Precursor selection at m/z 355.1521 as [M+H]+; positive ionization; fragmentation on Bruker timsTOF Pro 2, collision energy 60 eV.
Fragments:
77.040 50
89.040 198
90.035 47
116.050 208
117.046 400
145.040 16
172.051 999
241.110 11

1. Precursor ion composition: C17H19N6O3+
2. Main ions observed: 172.051 C9H6N3O+; 117.046 C7H5N2+; 77.040 C6H5+
3. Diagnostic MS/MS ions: 77.040 = phenyl
4. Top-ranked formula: C17H18N6O3
5. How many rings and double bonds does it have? 12
6. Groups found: amide; alcohol; benzene ring; pyrrolidine; pyrazole
7. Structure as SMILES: c1cccc(-n2ncc(C(=O)N3CC(O)C(Oc4cnn(C)c4)C3)n2)c1
